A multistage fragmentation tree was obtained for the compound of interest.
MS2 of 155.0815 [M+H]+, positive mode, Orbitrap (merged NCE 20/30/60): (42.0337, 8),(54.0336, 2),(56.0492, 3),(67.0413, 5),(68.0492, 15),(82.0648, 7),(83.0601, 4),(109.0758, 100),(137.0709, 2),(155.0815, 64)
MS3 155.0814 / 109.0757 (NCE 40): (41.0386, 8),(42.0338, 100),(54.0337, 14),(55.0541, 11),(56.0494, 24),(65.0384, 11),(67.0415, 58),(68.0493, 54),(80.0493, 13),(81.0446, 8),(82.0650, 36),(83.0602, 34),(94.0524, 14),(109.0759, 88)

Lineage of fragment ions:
C7H11N2O2+, minus CH2O2 gives C6H9N2+
1. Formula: C7H10N2O2
2. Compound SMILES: CC(C(=O)O)c1cnn(C)c1
